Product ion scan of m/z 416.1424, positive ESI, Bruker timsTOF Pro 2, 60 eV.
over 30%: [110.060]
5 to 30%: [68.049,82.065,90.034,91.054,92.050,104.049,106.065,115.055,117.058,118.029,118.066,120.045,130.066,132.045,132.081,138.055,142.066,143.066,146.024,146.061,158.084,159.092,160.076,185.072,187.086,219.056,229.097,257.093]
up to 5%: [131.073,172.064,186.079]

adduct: [M+H]+
formula: C21H19F2N3O4
smiles: Cc1noc(C)c1CC(=O)Nc1cccc(C(=O)Nc2cccc(OC(F)F)c2)c1
